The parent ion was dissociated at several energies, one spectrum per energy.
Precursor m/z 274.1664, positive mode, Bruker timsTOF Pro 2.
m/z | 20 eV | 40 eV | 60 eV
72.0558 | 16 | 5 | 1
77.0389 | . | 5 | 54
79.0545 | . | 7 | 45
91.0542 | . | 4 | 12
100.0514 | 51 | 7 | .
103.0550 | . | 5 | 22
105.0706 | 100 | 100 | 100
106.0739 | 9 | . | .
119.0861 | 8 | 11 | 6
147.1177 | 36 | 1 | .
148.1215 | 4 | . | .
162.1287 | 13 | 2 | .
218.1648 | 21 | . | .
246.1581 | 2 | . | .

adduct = [M+H]+
fragments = 162.1287 C11H16N+; 147.1177 C11H15+; 119.0861 C9H11+; 91.0542 C7H7+; 79.0545 C6H7+; 77.0389 C6H5+
formula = C14H19N5O
smiles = Cc1cccc(C(C)(C)CNC(=O)Cn2cnnn2)c1
